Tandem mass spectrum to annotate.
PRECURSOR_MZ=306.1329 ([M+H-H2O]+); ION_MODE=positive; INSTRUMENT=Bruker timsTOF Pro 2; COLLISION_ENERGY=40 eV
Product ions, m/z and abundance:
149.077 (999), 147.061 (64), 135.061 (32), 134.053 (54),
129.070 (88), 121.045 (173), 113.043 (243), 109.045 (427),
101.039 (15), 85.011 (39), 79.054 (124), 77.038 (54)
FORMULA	C17H22FNO2S
SMILES	O=C(NCC1(O)CCSCC1)C1(c2cccc(F)c2)CCC1
